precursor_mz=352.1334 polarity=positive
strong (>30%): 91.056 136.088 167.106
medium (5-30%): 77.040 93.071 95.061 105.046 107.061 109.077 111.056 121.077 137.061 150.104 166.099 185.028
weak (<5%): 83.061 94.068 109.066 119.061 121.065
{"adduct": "[M+H]+", "formula": "C16H21N3O4S", "fragments": "185.028 C8H9O3S+, 136.088 C7H10N3+, 111.056 C5H7N2O+, 109.077 C6H9N2+, 107.061 C6H7N2+, 95.061 C5H7N2+, 93.071 C7H9+, 91.056 C7H7+", "groups": "methoxy, sulfonamide, benzene ring, morpholine, pyrazole", "smiles": "COc1ccc(C)cc1S(=O)(=O)N1CCOC(c2cnn(C)c2)C1", "instrument": "Bruker timsTOF Pro 2", "collision_energy": "40 eV", "ccs": "183.2"}
